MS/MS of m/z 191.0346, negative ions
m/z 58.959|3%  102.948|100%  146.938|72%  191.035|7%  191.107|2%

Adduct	[M-H]-
Formula	C10H8O4
Instrument	Orbitrap ID-X
Collision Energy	NCE 15%
